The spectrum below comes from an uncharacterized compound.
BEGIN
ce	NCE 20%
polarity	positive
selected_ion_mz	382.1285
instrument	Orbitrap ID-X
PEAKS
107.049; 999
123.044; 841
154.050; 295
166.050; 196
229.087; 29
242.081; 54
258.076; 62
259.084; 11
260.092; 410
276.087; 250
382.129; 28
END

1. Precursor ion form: [M+H]+
2. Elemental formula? C21H19NO6
3. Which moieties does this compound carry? carboxylic acid; phenol; aniline nitrogen; benzene ring
4. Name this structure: Lavendustin A
5. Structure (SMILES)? O=C(O)c1cc(N(Cc2ccccc2O)Cc2cc(O)ccc2O)ccc1O
